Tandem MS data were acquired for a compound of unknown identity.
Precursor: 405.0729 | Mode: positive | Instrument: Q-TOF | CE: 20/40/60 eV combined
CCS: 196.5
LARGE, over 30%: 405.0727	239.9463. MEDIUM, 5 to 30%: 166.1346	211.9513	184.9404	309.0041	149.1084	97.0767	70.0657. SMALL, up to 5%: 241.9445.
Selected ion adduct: [M+H]+
Report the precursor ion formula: C18H19BrFN4O+
Major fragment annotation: 309.0041 C13H11BrFN2O+; 239.9463 C9H4BrFNO+; 211.9513 C8H4BrFN+; 97.0767 C5H9N2+; 70.0657 C4H8N+
Which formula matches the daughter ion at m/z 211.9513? C8H4BrFN+
MolecularFormula: C18H18BrFN4O
Anyone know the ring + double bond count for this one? 11
What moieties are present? amide; benzene ring; indole; pyrrolidine; pyrazole; aryl fluoride; aryl bromide
Library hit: 6-bromo-2-[2-(1,3-dimethyl-1H-pyrazol-4-yl)pyrrolidine-1-carbonyl]-4-fluoro-1H-indole
Output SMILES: Cc1nn(C)cc1C1CCCN1C(=O)c1cc2c(F)cc(Br)cc2[nH]1
